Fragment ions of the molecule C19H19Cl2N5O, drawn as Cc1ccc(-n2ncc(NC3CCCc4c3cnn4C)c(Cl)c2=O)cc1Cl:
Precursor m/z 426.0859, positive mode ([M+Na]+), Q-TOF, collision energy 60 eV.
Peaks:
mz,intensity,formula
135.092,100,C8H11N2+
120.069,9,C7H8N2+
94.072,10,
94.067,13,
CCS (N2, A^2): 215.1
